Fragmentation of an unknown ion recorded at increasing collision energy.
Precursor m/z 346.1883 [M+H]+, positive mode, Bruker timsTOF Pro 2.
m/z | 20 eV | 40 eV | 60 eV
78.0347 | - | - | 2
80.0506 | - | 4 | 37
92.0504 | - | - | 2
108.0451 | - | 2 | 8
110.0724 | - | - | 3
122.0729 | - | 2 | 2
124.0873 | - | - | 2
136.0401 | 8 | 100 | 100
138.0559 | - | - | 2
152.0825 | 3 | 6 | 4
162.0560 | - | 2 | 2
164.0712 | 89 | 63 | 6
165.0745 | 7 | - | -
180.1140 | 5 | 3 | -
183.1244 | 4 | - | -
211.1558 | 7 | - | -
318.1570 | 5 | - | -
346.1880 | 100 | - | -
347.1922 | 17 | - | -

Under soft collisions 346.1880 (C17H24N5O3+) leads; under hard collisions 136.0401 (C7H6NO2+) leads.
fragments	164.0712 C9H10NO2+, 136.0401 C7H6NO2+, 80.0506 C5H6N+
formula	C17H23N5O3
smiles	CCOc1nccc(C)c1C(=O)N(C)CC1OCCC1c1ncn[nH]1
